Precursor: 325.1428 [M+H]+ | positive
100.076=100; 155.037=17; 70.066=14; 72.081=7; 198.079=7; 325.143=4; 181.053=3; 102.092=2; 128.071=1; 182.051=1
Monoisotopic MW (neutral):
324.1353
State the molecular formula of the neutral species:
C15H21ClN4O2
Annotated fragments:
155.037 C7H8ClN2+; 100.076 C5H10NO+; 70.066 C4H8N+
Key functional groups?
amide, tertiary amine, pyridine, piperazine, morpholine, aryl chloride
What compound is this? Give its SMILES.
CN1CCOC(C(=O)N2CCN(c3cc(Cl)ccn3)CC2)C1
Which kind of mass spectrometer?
Bruker timsTOF Pro 2
CE:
40 eV
CCS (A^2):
179.0
